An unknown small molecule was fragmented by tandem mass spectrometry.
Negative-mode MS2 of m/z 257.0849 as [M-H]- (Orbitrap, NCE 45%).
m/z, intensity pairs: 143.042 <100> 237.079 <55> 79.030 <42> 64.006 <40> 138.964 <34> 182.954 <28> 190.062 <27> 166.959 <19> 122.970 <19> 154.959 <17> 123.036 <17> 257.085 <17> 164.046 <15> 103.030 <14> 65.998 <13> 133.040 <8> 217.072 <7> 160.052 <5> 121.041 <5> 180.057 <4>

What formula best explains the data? C10H12F2N4O2. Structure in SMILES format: Cn1c(NCC(C)(F)F)c(C#N)c(=O)n(C)c1=O.
